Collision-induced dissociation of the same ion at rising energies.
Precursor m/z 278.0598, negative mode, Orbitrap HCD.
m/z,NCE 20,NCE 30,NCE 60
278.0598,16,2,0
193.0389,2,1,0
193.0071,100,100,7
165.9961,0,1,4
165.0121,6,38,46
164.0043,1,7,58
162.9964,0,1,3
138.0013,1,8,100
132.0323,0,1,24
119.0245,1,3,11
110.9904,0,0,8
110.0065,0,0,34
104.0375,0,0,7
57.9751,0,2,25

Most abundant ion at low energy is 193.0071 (C8H5N2O2S-); at high energy it is 138.0013 (C6H4NOS-).
{"adduct": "[M-H]-", "fragments": "193.0071 C8H5N2O2S-; 165.0121 C7H5N2OS-; 164.0043 C7H4N2OS-; 138.0013 C6H4NOS-", "formula": "C12H13N3O3S", "smiles": "CC(C)NC(=O)Nc1nc2cc3c(cc2s1)OCO3"}
